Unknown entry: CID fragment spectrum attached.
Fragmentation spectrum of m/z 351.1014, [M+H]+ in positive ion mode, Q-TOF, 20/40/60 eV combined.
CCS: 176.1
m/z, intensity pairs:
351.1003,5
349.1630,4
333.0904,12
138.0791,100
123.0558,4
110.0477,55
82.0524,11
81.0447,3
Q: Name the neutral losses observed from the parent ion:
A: H2O (water) to 333.0904
Q: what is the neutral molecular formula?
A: C16H18N2O5S
Q: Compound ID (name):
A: 5-[(1-ethyl-2-oxo-1,2-dihydropyridin-3-yl)sulfamoyl]-2,3-dimethylbenzoic acid
Q: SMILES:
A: CCn1cccc(NS(=O)(=O)c2cc(C)c(C)c(C(=O)O)c2)c1=O
